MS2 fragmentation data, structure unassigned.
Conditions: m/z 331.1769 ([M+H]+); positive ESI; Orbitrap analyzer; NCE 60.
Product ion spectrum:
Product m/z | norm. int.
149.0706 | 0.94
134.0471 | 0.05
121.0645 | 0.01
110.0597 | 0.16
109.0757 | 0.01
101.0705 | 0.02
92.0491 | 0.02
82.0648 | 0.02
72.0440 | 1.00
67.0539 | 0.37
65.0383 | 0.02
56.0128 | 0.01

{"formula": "C17H22N4O3", "smiles": "CN(C)C(=O)N1CCC(C(=O)N(C)c2nc3ccccc3o2)CC1"}
